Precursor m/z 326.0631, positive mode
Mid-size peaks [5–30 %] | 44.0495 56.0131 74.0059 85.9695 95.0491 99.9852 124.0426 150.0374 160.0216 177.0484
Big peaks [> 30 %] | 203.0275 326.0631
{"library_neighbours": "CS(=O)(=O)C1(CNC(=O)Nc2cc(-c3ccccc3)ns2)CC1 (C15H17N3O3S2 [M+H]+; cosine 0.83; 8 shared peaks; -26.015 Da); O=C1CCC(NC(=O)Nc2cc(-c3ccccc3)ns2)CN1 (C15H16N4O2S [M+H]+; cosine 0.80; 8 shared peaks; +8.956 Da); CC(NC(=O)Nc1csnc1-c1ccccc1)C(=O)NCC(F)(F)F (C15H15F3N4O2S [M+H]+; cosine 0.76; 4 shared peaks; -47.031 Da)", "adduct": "[M+H]+", "formula": "C13H15N3O3S2", "fragments": "203.0275 C10H7N2OS+; 177.0484 C9H9N2S+; 124.0426 C3H10NO2S+; 74.0059 C2H4NS+; 56.0131 C2H2NO+", "smiles": "CS(=O)(=O)CCNC(=O)Nc1cc(-c2ccccc2)ns1", "instrument": "Orbitrap ID-X, MSn scans merged into one pseudo-MS2", "collision_energy": "stepped or merged NCE 15/20/40/60"}
